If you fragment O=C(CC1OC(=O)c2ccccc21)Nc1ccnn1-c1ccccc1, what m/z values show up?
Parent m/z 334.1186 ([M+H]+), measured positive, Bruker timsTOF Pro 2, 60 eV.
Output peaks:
77.039 41
103.055 29
105.034 34
106.066 100
116.050 65
119.062 57
131.061 32
133.029 79
